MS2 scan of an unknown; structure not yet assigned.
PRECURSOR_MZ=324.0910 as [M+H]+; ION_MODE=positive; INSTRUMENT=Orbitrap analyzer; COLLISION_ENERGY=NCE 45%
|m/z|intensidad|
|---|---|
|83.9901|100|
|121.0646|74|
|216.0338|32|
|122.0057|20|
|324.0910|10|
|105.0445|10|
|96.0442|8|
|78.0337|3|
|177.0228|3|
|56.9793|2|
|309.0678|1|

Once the [M+H]+ adduct is accounted for, M = 324.0910 - 1.0073 = 323.0837 Da.
Accurate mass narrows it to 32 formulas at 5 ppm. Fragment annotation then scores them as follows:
C12H18FNO6S -0.5 ppm, 96%
C16H13N5OS -1.1 ppm, 100%
C13H14FN5O2S -4.6 ppm, 100%
Parsimony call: C16H13N5OS (-1.1 ppm, RDBE 13) beats C13H14FN5O2S, which covers the fragments equally but needs more heteroatom kinds.
Main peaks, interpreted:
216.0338 C9H6N5S+, loss of C7H8O
121.0646 C8H9O+, loss of C8H5N5S; methoxybenzyl
78.0337 C5H4N+, loss of C11H10N4OS
The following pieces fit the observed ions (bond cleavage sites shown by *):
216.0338 *Cc1nnc2sc(-c3ccccn3)nn12
121.0646 *Cc1ccc(OC)cc1
78.0337 *c1ccccn1
With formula C16H13N5OS, the structure that explains the spectrum is n1nc2sc(-c3ccccn3)nn2c1Cc1ccc(OC)cc1.
